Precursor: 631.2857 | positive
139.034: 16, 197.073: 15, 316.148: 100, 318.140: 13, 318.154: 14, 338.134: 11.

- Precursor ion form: [2M+H]+
- What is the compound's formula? C17H21N3OS
- Structure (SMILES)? Cc1nc(C(=O)N2CCN(C)CC2c2ccccc2)c(C)s1
- Which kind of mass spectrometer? Bruker timsTOF Pro 2
- Collision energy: stepped 20/40/60 eV
- CCS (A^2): 239.7
